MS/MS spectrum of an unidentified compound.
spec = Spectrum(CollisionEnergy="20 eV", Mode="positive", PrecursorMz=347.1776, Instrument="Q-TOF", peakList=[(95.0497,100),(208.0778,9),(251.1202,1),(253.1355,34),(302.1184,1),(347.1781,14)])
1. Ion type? [M+H]+
2. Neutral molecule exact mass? 346.1693
3. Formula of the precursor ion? C19H24FN2O3+
4. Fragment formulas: 253.1355 C13H18FN2O2+, 208.0778 C11H11FNO2+
5. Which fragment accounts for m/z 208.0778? C11H11FNO2+
6. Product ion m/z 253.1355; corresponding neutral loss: C6H6O
7. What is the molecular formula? C19H23FN2O3
8. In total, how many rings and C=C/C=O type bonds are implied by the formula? 9
9. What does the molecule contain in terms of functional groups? amide, tertiary amine, benzene ring, furan, aryl fluoride
10. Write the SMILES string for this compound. c12cc(F)ccc1OC(C(=O)N(CCN(C)C)Cc1ccc(C)o1)C2
